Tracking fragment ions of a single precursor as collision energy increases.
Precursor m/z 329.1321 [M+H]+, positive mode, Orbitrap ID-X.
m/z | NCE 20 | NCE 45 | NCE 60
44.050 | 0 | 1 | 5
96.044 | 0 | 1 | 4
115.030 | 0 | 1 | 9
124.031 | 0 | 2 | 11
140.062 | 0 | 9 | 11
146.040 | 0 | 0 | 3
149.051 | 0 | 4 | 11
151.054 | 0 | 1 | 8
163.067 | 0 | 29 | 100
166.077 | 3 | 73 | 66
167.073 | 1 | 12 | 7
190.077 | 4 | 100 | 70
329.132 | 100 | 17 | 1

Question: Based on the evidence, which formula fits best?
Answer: C16H14F2N6
Question: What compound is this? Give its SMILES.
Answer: Fc1cnc(N2CCN(c3ncnc4ccc(F)cc34)CC2)nc1
